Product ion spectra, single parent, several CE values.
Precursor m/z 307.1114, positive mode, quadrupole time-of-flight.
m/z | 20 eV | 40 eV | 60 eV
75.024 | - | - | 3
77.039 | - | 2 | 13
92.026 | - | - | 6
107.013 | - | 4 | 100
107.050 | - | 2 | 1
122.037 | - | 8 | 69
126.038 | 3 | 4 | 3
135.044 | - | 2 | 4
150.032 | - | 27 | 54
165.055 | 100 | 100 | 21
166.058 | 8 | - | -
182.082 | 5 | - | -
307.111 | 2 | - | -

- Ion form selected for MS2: [M+H]+
- Propose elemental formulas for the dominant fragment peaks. 165.055 C9H9O3+, 150.032 C8H6O3+, 122.037 C7H6O2+, 77.039 C6H5+
- Candidate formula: C15H18N2O3S
- Tentative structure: COc1cccc(OC)c1C(=O)NC(C)c1csc(C)n1
